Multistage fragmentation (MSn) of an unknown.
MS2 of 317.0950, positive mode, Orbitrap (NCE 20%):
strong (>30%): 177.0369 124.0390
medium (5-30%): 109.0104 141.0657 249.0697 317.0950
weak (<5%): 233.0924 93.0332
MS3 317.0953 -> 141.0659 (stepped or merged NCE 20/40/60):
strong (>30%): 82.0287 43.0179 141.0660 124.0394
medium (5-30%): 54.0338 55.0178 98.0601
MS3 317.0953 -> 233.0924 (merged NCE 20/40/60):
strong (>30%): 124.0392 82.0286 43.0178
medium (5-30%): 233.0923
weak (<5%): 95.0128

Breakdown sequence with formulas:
C16H17N2O3S+ -(C10H8OS)-> C6H9N2O2+
C16H17N2O3S+ -(C4H4S)-> C12H13N2O3+
ADDUCT	[M+H]+
FORMULA	C16H16N2O3S
NAME	N-[2-(furan-2-yl)-2-(thiophen-2-yl)ethyl]-3,5-dimethyl-1,2-oxazole-4-carboxamide
SMILES	Cc1noc(C)c1C(=O)NCC(c1ccco1)c1cccs1
